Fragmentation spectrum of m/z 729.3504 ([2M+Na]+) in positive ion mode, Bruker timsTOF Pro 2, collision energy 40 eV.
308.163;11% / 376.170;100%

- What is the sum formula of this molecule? C19H25F2NO3
